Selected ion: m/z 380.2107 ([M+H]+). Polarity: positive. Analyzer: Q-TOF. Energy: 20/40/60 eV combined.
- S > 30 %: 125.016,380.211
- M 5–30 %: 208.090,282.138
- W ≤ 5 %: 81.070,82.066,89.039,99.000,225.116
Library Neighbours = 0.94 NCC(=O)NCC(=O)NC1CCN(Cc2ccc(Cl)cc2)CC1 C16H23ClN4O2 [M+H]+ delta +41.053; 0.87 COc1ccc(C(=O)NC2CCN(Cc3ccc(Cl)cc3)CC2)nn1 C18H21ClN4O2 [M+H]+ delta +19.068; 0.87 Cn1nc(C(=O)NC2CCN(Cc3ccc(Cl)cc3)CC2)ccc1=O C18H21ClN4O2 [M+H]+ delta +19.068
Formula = C20H30ClN3O2
Fragments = 282.138 C14H21ClN3O+; 225.116 C12H18ClN2+; 208.090 C12H15ClN+; 125.016 C7H6Cl+
Diagnostic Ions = 125.016 = chlorobenzyl
Groups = amide, tertiary amine, benzene ring, piperidine, aryl chloride
Name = N-[({1-[(4-chlorophenyl)methyl]piperidin-4-yl}carbamoyl)methyl]-4-methylpentanamide
Smiles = CC(C)CCC(=O)NCC(=O)NC1CCN(Cc2ccc(Cl)cc2)CC1
